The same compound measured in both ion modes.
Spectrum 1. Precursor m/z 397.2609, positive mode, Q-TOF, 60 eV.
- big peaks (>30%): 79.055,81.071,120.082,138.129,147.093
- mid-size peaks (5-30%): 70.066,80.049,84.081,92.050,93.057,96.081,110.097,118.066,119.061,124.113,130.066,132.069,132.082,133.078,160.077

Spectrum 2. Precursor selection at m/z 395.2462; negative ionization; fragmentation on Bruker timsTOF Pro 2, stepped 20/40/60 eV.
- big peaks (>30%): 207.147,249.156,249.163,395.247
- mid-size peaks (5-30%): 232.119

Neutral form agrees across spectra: 396.2536 from 397.2609 as [M+H]+; 396.2535 from 395.2462 as [M-H]-.
1. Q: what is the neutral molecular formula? C23H32N4O2
2. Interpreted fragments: from the [M+H]+ precursor, 147.093 C9H11N2+, 138.129 C9H16N+, 120.082 C8H10N+, 81.071 C6H9+, 79.055 C6H7+
3. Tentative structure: O=C(NCC1CCCCN1C1CC1)C1CCC(=O)N(C2CC2)C1c1ccncc1
4. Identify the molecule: (2S,3S)-1-cyclopropyl-N-[(1-cyclopropylpiperidin-2-yl)methyl]-6-oxo-2-(pyridin-4-yl)piperidine-3-carboxamide
